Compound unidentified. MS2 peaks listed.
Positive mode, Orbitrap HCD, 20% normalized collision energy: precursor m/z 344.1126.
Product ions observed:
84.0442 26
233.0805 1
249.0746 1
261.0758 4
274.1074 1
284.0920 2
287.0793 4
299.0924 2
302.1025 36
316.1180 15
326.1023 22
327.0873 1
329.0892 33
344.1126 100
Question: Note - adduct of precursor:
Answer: [M+H]+
Question: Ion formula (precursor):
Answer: C18H18NO6+
Question: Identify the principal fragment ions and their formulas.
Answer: 329.0892 C17H15NO6+; 302.1025 C16H16NO5+; 84.0442 C4H6NO+
Question: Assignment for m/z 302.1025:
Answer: C16H16NO5+
Question: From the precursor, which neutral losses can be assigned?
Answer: CH3 (a methyl radical) to 329.0892
Question: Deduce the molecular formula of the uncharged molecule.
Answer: C18H17NO6
Question: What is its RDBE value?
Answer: 11
Question: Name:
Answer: Usenamine A
Question: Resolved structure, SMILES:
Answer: CC(=O)c1c(O)c(C)c(O)c2c1OC1=CC(=O)C(=C(C)N)C(=O)C12C
Question: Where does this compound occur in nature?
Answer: Dolichousnea longissima
